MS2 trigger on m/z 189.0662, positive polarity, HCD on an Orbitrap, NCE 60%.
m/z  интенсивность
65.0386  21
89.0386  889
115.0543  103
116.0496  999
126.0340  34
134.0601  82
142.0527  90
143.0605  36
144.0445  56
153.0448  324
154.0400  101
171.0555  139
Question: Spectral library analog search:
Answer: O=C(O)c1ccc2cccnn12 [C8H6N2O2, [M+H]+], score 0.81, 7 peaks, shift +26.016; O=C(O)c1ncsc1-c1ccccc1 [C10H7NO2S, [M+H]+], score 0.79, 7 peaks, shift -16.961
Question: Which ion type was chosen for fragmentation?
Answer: [M+H]+
Question: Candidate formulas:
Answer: C10H8N2O2 (+1.8 ppm), C5H11F3N2S (-3.1 ppm), C7H9FN2O3 (-4.2 ppm)
Question: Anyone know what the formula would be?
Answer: C10H8N2O2
Question: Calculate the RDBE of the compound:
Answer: 8
Question: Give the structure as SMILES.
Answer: C(=O)(O)c1ccccc1-c1cn[nH]c1
Question: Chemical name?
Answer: 2-(1H-pyrazol-4-yl)benzoic acid
